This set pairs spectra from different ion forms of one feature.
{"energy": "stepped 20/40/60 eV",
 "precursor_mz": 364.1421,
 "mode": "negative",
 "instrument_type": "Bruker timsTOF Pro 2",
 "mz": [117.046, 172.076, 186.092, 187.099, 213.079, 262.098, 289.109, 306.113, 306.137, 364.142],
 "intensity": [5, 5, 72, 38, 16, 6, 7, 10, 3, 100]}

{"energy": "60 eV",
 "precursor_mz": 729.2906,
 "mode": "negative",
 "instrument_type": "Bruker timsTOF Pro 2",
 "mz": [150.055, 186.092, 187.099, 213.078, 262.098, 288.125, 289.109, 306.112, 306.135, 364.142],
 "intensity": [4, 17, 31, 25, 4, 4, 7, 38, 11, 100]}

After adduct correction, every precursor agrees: 365.1494 from 364.1421 as [M-H]-, 365.1489 from 729.2906 as [2M-H]-.
1. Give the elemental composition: C19H19N5O3
2. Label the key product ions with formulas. from the [M-H]- precursor, 289.109 C17H13N4O-, 262.098 C16H12N3O-, 213.079 C11H9N4O-, 187.099 C10H11N4-, 186.092 C12H12NO-
3. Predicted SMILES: CCc1n[nH]c(-c2ccccc2NC(=O)c2ccc(OCC(N)=O)cc2)n1
